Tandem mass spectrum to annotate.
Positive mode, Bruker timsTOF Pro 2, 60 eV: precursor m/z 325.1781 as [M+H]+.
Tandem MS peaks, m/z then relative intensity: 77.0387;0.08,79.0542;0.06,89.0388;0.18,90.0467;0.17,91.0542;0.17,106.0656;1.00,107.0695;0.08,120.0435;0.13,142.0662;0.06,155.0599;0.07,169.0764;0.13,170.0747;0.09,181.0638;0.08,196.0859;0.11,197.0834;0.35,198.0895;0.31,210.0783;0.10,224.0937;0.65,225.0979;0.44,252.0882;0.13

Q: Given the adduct [M+H]+, what is the neutral mass? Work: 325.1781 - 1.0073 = 324.1708 Da.
Exam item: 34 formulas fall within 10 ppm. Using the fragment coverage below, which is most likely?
C15H25N4O2P -2.1 ppm, 68%
C17H20N6O +3.0 ppm, 88%
C16H24N2O5 +7.1 ppm, 82%
best_formula=C17H20N6O ppm_error=+3.0 rdbe=11
Sub-formulas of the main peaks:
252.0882 C13H10N5O+, loss of diethylamine (C4H11N)
224.0937 C12H10N5+, loss of C5H11NO
210.0783 C11H8N5+, loss of C6H13NO
169.0764 C11H9N2+, loss of C6H12N4O
106.0656 C7H8N+, loss of C10H13N5O
91.0542 C7H7+, loss of C10H14N6O; benzyl/tropylium
90.0467 C7H6+, loss of C10H15N6O
89.0388 C7H5+, loss of C10H16N6O
77.0387 C6H5+, loss of C11H16N6O; phenyl
Each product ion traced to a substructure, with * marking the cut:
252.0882 *C(=O)Cc1ccc(Nc2ncnc3[nH]ncc23)cc1
224.0937 *Cc1ccc(Nc2ncnc3[nH]ncc23)cc1
210.0783 *c1ccc(Nc2ncnc3[nH]ncc23)cc1
106.0656 *Cc1ccc(N*)cc1
These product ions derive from O=C(Cc1ccc(Nc2ncnc3[nH]ncc23)cc1)N(CC)CC, molecular formula C17H20N6O.
